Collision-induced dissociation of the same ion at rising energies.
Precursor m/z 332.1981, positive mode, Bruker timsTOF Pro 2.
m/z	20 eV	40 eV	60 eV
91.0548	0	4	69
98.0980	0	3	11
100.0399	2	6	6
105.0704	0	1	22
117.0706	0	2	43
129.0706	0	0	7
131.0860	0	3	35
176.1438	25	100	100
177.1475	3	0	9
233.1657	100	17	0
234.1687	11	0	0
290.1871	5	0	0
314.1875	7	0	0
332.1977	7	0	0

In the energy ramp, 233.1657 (C14H21N2O+) starts as the base peak and 176.1438 (C12H18N+) ends as it.
ADDUCT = [M+H]+
FORMULA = C18H25N3O3
SMILES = CC(=O)NCC(=O)NCC(=O)N1CCCC(c2ccccc2)CC1
NAME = 2-acetamido-N-[2-oxo-2-(4-phenylazepan-1-yl)ethyl]acetamide
